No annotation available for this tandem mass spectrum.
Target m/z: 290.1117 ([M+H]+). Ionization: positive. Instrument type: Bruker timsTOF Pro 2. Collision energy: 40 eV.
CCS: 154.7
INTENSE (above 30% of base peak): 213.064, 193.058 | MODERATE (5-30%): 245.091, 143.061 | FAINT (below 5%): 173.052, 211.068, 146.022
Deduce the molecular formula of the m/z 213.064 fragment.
C10H8F3N2+
So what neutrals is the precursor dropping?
CH3NO (formamide (or NH3 + CO)) to 245.091
Neutral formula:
C12H14F3N3O2
Canonical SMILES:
COC1CC(C(N)=O)N(c2cccc(C(F)(F)F)n2)C1
